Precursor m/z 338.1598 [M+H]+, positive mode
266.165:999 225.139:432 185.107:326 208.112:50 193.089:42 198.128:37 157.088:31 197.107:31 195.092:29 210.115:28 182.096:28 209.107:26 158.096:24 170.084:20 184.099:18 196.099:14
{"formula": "C18H19N5O2", "smiles": "CCc1cc(N2CCC(n3cc(C(=O)O)nn3)C2)c2ccccc2n1", "instrument": "Orbitrap ID-X", "collision_energy": "NCE 15/20/60 merged"}
